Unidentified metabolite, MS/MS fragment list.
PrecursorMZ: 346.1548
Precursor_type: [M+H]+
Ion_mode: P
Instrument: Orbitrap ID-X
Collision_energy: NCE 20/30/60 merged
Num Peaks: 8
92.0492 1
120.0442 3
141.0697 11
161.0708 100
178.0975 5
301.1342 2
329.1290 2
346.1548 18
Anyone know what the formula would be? C21H19N3O2. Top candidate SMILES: Cn1nc(CNC(=O)Cc2cccc3ccccc23)cc1-c1ccco1.
